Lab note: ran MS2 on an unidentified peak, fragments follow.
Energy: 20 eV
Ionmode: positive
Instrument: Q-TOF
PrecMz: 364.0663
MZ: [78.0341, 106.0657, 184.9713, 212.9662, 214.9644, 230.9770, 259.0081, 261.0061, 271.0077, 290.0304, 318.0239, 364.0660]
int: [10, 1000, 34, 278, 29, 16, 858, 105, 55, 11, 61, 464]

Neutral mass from [M+H]+: 364.0663 - 1.0073 = 363.0590 Da.
The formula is C16H18BrN3O2 (+2.2 ppm, RDBE 9).
The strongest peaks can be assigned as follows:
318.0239 C14H13BrN3O+, loss of ethanol (C2H6O)
271.0077 C10H12BrN2O2+, loss of C6H7N
259.0081 C9H12BrN2O2+, loss of C7H7N
212.9662 C7H6BrN2O+, loss of C9H13NO
184.9713 C6H6BrN2+, loss of C10H13NO2
106.0657 C7H8N+, loss of C9H11BrN2O2
Substructures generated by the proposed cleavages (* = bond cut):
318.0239 *C(=O)c1nc(N(C)CCc2ccccn2)ccc1Br
271.0077 *CN(C)c1ccc(Br)c(C(=O)OCC)n1
259.0081 *N(C)c1ccc(Br)c(C(=O)OCC)n1
212.9662 *C(=O)c1nc(N(*)C)ccc1Br
Confirmed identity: ethyl 3-bromo-6-{methyl[2-(pyridin-2-yl)ethyl]amino}pyridine-2-carboxylate, C16H18BrN3O2, CCOC(=O)c1nc(N(C)CCc2ccccn2)ccc1Br
